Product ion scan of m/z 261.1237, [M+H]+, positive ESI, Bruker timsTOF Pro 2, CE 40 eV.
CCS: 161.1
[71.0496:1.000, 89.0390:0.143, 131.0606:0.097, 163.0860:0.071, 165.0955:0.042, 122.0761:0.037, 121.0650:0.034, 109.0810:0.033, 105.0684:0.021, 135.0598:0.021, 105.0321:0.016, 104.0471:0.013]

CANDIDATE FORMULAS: C14H16N2O3 (+1.3 ppm), C9H19F3N2OS (-2.3 ppm), C14H16F4 (-9.2 ppm); 18 CHNOPSFCl formulas within 10 ppm
FORMULA: C14H16N2O3
PRECURSOR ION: C14H17N2O3+
GROUPS: methoxy, benzene ring
NAME: 3-[3-(methoxymethyl)phenyl]-5-(oxolan-2-yl)-1,2,4-oxadiazole
SMILES: C(OC)c1cccc(-c2noc(C3CCCO3)n2)c1
